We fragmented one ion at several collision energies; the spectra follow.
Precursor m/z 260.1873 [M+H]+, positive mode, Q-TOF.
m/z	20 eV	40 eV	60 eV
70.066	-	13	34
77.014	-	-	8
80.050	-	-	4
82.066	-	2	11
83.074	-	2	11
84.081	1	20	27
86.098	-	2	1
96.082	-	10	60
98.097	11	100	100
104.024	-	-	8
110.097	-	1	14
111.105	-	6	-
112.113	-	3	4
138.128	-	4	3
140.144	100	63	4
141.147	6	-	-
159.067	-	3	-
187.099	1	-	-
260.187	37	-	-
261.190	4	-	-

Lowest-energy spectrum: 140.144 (C9H18N+) on top. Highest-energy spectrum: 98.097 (C6H12N+) on top.
formula: C14H21N5
smiles: CCCCN1CCC(Nc2cnc(C#N)cn2)CC1
name: 5-[(1-butylpiperidin-4-yl)amino]pyrazine-2-carbonitrile
